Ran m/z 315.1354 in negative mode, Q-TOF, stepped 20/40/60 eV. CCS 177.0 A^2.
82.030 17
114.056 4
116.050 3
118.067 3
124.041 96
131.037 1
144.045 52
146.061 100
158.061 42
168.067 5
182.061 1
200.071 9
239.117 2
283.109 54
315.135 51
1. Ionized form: [M-H]-
2. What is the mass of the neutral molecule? 316.1423
3. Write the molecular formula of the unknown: C17H20N2O4
4. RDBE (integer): 9
5. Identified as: methyl 1-[3-(2-oxo-1,2,3,4-tetrahydroquinolin-3-yl)propanamido]cyclopropane-1-carboxylate
6. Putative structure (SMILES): C1CC1(NC(=O)CCC1Cc2ccccc2NC1=O)C(=O)OC
